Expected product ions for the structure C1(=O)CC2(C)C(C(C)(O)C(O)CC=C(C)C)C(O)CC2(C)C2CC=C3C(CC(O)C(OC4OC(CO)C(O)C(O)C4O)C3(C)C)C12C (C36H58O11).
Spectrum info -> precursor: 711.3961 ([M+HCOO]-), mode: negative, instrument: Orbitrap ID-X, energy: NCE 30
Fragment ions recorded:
161.0454 100 C6H9O5-
101.0242 66 C4H5O3-
71.0135 53 C3H3O2-
113.0242 35 C5H5O3-
141.0920 25 C8H13O2-
73.0292 23 C3H5O2-
159.0299 18 C6H7O5-
503.3379 17 C30H47O6-
85.0292 12 C4H5O2-
59.0135 11 C2H3O2-
665.3890 11 C36H57O11-
143.0350 10 C6H7O4-
523.2893 10 C28H43O9-
361.2381 10 C22H33O4-
89.0241 9 C3H5O3-
99.0084 8 C4H3O3-
345.2064 7 C21H29O4-
123.0813 6 C8H11O-
83.0140 6 C4H3O2-
485.3273 5 C30H45O5-
